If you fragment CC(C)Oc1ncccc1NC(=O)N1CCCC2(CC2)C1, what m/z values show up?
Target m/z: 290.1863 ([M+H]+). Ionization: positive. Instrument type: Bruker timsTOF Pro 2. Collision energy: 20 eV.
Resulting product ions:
above 30% of base peak at m/z 112.1126 [C7H14N+],137.0350 [C6H5N2O2+].
5-30% at m/z 95.0860 [C7H11+],138.0921 [C8H12NO+],248.1401 [C13H18N3O2+].
